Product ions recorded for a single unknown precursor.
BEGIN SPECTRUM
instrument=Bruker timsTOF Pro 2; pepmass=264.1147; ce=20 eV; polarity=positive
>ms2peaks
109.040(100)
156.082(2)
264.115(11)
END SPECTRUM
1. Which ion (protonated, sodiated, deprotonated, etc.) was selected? [M+H]+
2. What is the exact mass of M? 263.1070
3. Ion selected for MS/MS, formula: C13H15FN3O2+
4. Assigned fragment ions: 109.040 C5H5N2O+
5. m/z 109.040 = C5H5N2O+
6. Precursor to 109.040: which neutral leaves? C8H10FNO
7. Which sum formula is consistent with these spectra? C13H14FN3O2
8. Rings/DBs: 8
9. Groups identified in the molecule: amide; methoxy; benzene ring; pyrazole; aryl fluoride
10. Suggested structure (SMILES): COc1ccc(N(C)C(=O)c2cc(C)n[nH]2)cc1F
11. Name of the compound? N-(3-fluoro-4-methoxyphenyl)-N,3-dimethyl-1H-pyrazole-5-carboxamide
